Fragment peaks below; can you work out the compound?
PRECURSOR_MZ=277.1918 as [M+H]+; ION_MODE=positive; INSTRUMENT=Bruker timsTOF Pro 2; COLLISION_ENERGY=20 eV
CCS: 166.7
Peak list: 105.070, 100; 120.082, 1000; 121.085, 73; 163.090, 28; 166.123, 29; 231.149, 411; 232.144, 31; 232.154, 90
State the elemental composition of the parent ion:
C16H25N2O2+
What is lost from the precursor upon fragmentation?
C2H6O (ethanol) to 231.149
Which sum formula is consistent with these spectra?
C16H24N2O2
In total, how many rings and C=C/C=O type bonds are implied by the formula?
6
Functional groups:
urea; benzene ring
SMILES:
O=C(NCc1ccccc1COCC)NC1CCCC1
Name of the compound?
3-cyclopentyl-1-{[2-(ethoxymethyl)phenyl]methyl}urea
